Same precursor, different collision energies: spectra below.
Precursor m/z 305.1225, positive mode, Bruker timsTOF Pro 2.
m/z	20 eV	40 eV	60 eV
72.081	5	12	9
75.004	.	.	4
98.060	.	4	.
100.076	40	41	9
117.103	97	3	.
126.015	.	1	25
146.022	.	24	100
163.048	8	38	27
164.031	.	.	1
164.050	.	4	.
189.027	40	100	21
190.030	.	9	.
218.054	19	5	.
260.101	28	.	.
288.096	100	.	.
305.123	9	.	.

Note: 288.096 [C12H13F3N3O2+] is the top peak at low CE, replaced by 146.022 [C6H3F3N+] once the energy is high.
1. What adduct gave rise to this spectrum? [M+H]+
2. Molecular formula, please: C12H15F3N4O2
3. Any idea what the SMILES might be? CC(C)(CNC(=O)Nc1cc(C(F)(F)F)ccn1)C(N)=O
4. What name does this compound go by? 2,2-dimethyl-3-({[4-(trifluoromethyl)pyridin-2-yl]carbamoyl}amino)propanamide
